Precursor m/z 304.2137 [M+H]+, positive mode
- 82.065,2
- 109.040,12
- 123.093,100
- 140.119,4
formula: C16H25N5O
smiles: C(Cc1c(C)n[nH]c1C)NC(=O)c1cc(C)n(C(C)(C)C)n1
name: 1-tert-butyl-N-[2-(3,5-dimethyl-1H-pyrazol-4-yl)ethyl]-5-methyl-1H-pyrazole-3-carboxamide
instrument: Bruker timsTOF Pro 2
collision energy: 40 eV
ccs: 179.2
